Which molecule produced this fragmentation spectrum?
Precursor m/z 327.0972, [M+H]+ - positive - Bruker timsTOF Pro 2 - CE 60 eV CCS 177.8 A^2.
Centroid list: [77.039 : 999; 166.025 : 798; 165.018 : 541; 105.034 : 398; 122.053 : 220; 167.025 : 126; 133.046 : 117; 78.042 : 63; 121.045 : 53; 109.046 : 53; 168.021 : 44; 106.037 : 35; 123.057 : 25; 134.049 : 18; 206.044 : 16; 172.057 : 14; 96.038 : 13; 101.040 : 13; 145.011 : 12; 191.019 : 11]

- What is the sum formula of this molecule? C18H15FN2OS
- Annotated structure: Cc1sc(CNC(=O)c2ccccc2)nc1-c1ccc(F)cc1
- Structure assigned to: N-{[4-(4-fluorophenyl)-5-methyl-1,3-thiazol-2-yl]methyl}benzamide
